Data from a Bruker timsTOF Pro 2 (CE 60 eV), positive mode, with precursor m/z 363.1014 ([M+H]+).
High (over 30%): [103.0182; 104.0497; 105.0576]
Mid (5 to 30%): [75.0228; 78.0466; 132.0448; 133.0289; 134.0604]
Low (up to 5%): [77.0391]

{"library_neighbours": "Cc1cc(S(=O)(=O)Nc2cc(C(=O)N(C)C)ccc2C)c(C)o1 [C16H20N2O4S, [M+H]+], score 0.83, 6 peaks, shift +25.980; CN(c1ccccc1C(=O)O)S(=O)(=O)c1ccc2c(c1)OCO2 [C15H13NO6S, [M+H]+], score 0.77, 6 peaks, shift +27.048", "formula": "C17H18N2O5S", "fragments": "132.0448 C8H6NO+, 105.0576 C7H7N+, 104.0497 C7H6N+, 103.0182 C7H3O+, 78.0466 C6H6+", "smiles": "CNC(=O)c1ccc(S(=O)(=O)N(C)c2ccccc2C(=O)OC)cc1"}
